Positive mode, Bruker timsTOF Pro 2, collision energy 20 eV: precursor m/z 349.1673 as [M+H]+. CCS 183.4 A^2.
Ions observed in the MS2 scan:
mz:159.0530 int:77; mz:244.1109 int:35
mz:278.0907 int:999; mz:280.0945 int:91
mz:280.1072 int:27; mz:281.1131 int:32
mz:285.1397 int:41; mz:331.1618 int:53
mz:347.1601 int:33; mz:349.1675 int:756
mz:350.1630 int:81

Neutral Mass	348.1586
Precursor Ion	C20H21N4O2+
Formula	C20H20N4O2
Rdbe	13
Smiles	O=C(Nc1ccccc1CN1CCCC1)c1n[nH]c2ccccc2c1=O
Name	4-oxo-N-{2-[(pyrrolidin-1-yl)methyl]phenyl}-1,4-dihydrocinnoline-3-carboxamide
